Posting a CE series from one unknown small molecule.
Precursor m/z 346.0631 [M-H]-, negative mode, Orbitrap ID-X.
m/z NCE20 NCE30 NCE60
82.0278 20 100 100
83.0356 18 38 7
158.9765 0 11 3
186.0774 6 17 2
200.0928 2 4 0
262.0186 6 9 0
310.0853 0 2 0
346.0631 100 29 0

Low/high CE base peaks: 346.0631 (C16H14Cl2N5-) / 82.0278 (C2H2N4-).
formula	C16H15Cl2N5
smiles	Clc1cccc(Cl)c1CNc1ccc(CNc2ncn[nH]2)cc1
